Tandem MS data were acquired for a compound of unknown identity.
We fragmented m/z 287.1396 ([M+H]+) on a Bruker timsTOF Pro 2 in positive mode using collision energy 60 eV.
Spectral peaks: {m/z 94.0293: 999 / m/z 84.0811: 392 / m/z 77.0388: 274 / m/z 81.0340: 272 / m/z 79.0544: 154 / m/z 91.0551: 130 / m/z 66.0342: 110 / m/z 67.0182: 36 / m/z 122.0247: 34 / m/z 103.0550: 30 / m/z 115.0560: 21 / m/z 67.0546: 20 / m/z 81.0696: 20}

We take [M+H]+, so the intact neutral weighs 287.1396 - 1.0073 = 286.1323 Da.
formula_candidates=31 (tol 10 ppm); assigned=C16H18N2O3; error=+2.0 ppm; rdbe=9
Here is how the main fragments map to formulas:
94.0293 C5H4NO+, loss of C11H15NO2
84.0811 C5H10N+, loss of C11H9NO3
81.0340 C5H5O+, loss of C11H14N2O2
79.0544 C6H7+, loss of C10H12N2O3
77.0388 C6H5+, loss of C10H14N2O3
Give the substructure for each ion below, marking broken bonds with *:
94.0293 *c1ncccc1O
81.0340 *C(*)c1ccco1
Result: 2-[2-(furan-2-yl)azepane-1-carbonyl]pyridin-3-ol | C16H18N2O3 | O=C(c1ncccc1O)N1CCCCCC1c1ccco1
